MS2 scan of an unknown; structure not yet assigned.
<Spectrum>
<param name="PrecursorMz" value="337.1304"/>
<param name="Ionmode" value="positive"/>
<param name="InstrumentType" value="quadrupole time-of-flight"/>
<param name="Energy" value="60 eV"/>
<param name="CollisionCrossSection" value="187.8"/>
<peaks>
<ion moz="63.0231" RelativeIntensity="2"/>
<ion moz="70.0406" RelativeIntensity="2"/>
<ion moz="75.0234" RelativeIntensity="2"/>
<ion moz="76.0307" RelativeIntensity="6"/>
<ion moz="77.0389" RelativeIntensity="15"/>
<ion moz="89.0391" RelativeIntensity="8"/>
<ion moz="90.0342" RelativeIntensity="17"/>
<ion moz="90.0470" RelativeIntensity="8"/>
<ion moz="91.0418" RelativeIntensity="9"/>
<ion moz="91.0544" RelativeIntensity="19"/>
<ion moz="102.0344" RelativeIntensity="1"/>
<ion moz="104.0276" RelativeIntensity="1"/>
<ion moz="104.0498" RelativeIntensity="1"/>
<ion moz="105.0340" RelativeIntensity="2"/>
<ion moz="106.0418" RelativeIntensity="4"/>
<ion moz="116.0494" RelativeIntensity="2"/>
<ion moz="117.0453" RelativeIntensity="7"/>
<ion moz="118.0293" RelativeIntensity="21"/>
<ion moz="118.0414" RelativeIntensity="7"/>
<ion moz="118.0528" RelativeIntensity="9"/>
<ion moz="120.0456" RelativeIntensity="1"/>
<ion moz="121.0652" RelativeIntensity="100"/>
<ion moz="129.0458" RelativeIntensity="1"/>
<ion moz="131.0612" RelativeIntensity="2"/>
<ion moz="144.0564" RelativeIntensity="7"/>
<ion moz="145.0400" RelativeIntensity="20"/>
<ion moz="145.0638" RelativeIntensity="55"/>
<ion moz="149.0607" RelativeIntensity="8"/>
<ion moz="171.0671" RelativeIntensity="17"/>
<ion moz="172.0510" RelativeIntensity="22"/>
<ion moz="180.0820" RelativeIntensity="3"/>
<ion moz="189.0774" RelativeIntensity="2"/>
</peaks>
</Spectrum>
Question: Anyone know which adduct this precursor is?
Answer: [M+H]+
Question: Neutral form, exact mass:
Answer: 336.1222
Question: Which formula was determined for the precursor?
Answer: C18H17N4O3+
Question: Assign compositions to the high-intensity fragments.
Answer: 172.0510 C9H6N3O+, 121.0652 C8H9O+, 118.0293 C7H4NO+, 91.0544 C7H7+, 90.0342 C6H4N+
Question: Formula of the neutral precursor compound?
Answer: C18H16N4O3
Question: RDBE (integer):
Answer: 13
Question: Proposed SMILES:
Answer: COC(=O)c1ccc(CNC(=O)c2ccc(-n3cncn3)cc2)cc1
